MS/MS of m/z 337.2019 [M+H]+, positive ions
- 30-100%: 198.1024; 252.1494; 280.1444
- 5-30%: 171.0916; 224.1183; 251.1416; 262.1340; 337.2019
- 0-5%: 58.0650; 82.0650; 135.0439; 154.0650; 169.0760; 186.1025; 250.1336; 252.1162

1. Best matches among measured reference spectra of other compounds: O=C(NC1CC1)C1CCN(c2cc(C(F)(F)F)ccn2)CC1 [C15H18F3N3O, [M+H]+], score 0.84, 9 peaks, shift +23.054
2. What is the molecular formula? C20H24N4O
3. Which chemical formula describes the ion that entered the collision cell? C20H25N4O+
4. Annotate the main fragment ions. 280.1444 C17H18N3O+, 262.1340 C17H16N3+, 252.1494 C16H18N3+, 250.1336 C16H16N3+, 224.1183 C14H14N3+, 198.1024 C12H12N3+, 186.1025 C11H12N3+, 171.0916 C11H11N2+
5. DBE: 11
6. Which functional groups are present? amide; benzene ring; piperidine
7. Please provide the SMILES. Cc1ccccc1-c1ccc(N2CCC(C(=O)NC3CC3)CC2)nn1
8. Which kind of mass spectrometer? Orbitrap ID-X
9. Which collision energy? 45% (normalized)
